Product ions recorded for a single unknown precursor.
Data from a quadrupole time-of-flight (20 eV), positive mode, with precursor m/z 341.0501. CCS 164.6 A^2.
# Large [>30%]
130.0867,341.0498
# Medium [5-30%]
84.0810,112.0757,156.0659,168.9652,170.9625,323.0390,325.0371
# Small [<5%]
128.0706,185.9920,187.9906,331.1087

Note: [M+H]+ assumed; M = 341.0501 - 1.0073 = 340.0428 Da.
Allowing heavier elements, C14H17BrN2O3 fits at +1.7 ppm (RDBE 7).
Peak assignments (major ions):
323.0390 C14H16BrN2O2+, loss of water (H2O)
185.9920 C7H9BrN+, loss of C7H9NO3
168.9652 C7H6Br+, loss of C7H12N2O3
156.0659 C7H10NO3+, loss of C7H8BrN
130.0867 C6H12NO2+, loss of C8H6BrNO
112.0757 C6H10NO+, loss of C8H8BrNO2
84.0810 C5H10N+, loss of C9H8BrNO3; tetrahydropyridinium (piperidine type)
Taken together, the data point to O=C(O)C1CCCN(C(=O)NCc2ccccc2Br)C1 (C14H17BrN2O3).
